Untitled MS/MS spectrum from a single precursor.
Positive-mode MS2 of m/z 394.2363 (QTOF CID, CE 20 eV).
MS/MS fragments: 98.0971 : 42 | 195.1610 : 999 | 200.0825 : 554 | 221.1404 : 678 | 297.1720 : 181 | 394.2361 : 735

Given [M+H]+, one obtains M = 394.2363 - 1.0073 = 393.2290 Da.
Formula: C21H27N7O, +3.3 ppm, RDBE 12 (one of 45 candidates at 10 ppm).
Peak-by-peak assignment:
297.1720 C17H21N4O+, loss of C4H7N3
221.1404 C11H17N4O+, loss of C10H11N3
200.0825 C11H10N3O+, loss of C10H18N4
195.1610 C10H19N4+, loss of C11H9N3O
98.0971 C6H12N+, loss of C15H16N6O
With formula C21H27N7O, the structure that explains the spectrum is Cc1nc(C)n(CC2CCCN(C(=O)Nc3cn(-c4ccccc4)nc3C)C2)n1.
